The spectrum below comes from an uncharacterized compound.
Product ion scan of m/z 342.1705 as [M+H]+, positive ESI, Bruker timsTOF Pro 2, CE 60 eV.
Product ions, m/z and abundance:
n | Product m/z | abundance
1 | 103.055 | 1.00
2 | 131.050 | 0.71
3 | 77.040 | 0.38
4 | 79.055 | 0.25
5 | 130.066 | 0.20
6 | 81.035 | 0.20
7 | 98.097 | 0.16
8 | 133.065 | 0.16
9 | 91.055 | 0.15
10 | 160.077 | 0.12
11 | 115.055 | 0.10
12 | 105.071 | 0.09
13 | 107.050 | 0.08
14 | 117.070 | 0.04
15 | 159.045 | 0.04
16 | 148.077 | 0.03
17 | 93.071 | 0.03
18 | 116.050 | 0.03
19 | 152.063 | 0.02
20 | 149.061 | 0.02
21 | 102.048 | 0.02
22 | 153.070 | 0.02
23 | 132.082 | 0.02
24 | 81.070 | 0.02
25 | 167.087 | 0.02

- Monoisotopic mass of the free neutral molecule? 341.1627
- Loss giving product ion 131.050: C11H17NO3
- MolecularFormula: C20H23NO4
- Which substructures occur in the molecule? carboxylic acid; amide; benzene ring; furan
- Please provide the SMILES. O=C(O)c1ccccc1CCC(=O)N1CCCCCC1c1ccco1
